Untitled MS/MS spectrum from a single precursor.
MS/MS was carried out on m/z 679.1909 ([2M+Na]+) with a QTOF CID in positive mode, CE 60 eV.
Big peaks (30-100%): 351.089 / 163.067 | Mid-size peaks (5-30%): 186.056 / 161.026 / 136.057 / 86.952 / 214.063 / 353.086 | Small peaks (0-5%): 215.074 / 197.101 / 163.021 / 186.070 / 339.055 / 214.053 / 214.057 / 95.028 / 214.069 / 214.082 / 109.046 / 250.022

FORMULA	C13H17FN4O3S
NAME	N-[1-(4-fluorophenyl)-5-methyl-1H-1,2,3-triazol-4-yl]-2-methoxypropane-1-sulfonamide
SMILES	COC(C)CS(=O)(=O)Nc1nnn(-c2ccc(F)cc2)c1C
